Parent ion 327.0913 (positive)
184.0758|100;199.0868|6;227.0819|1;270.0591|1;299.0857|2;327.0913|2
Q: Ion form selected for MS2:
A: [M+H]+
Q: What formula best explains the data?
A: C16H14N4O2S
Q: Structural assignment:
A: Cc1nnsc1C(=O)NCc1cccc(Oc2ccccn2)c1
Q: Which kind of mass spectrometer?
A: Orbitrap ID-X
Q: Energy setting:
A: NCE 20%
